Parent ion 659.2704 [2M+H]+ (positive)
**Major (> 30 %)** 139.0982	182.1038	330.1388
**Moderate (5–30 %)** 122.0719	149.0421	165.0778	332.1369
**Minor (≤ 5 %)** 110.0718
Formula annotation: C16H19N5OS. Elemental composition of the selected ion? C32H39N10O2S2+. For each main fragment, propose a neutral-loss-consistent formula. 330.1388 C16H20N5OS+, 182.1038 C7H12N5O+, 165.0778 C7H9N4O+, 149.0421 C9H9S+, 139.0982 C6H11N4+, 122.0719 C6H8N3+. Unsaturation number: 10. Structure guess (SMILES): O=C(NCc1nnc2n1CCC2)NC1CCSc2ccccc21. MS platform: Bruker timsTOF Pro 2. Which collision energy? 20/40/60 eV combined. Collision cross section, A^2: 242.0.
